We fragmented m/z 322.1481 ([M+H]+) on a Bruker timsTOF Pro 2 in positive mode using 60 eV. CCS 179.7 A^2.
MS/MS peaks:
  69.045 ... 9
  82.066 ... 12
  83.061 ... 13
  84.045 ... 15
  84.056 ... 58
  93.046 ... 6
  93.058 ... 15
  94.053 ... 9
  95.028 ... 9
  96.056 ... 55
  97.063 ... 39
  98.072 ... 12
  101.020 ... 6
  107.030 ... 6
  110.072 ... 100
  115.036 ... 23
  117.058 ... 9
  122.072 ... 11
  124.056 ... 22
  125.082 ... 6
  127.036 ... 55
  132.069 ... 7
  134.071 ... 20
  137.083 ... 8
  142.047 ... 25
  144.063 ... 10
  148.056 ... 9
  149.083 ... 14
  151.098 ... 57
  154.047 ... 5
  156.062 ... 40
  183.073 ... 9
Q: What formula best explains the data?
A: C15H17F2N5O
Q: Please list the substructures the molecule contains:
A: amide; tertiary amine; benzene ring
Q: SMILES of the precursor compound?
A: Cc1nnc2n1CC(C(=O)Nc1ccc(C(F)F)cc1)N(C)C2
